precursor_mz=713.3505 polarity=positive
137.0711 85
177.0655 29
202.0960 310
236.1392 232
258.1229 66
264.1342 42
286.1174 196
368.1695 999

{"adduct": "[2M+Na]+", "formula": "C17H23N5O3", "fragments": "368.1695 C17H23N5NaO3+, 236.1392 C12H18N3O2+, 202.0960 C9H13N3NaO+", "smiles": "CC1OCCN(C(=O)c2cn(C(C)C)cn2)C1c1nc(C2CC2)no1", "instrument": "Bruker timsTOF Pro 2", "collision_energy": "60 eV", "ccs": "275.9"}
